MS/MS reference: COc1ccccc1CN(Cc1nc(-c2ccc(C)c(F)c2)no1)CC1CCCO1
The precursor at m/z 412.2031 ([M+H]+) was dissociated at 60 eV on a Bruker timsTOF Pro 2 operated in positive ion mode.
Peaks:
high: [91.0546]
mid: [121.0653	93.0704]
low: [65.0387]
